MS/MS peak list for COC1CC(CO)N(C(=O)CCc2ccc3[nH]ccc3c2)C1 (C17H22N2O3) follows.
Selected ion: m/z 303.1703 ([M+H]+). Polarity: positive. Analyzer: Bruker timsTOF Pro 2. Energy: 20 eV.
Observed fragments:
Big peaks [>30%] | 303.170, 132.102
Mid-size peaks [5-30%] | 172.076, 130.066, 114.092, 100.076
